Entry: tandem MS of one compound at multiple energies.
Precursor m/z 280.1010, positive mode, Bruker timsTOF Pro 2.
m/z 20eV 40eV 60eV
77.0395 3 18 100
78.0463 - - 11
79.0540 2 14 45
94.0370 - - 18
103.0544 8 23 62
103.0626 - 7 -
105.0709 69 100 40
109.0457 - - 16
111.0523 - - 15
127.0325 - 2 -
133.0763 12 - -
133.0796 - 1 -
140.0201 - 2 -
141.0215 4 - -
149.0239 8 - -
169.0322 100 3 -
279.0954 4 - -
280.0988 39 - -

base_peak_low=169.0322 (C8H9O2S+); base_peak_high=77.0395 (C6H5+)
{"adduct": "[M+H-H2O]+", "fragments": "169.0322 C8H9O2S+, 105.0709 C8H9+, 103.0544 C8H7+, 79.0540 C6H7+, 77.0395 C6H5+", "formula": "C14H19NO4S", "smiles": "Cc1cc(S(=O)(=O)NC2CCC(C(=O)O)C2)ccc1C"}
